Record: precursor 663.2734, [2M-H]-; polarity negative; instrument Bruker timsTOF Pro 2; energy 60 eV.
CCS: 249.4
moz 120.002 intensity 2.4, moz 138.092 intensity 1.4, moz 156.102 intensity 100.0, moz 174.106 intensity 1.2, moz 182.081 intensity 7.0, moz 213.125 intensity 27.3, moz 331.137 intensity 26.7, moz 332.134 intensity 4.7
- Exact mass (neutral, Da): 332.1406
- Formula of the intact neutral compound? C14H24N2O5S
- Main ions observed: 213.125 C10H17N2O3-; 182.081 C9H12NO3-; 156.102 C8H14NO2-
- SMILES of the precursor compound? CN(C(=O)N1CCC(CCC(=O)O)CC1)C1CCS(=O)(=O)C1
- What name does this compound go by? 3-{1-[(1,1-dioxo-1lambda6-thiolan-3-yl)(methyl)carbamoyl]piperidin-4-yl}propanoic acid
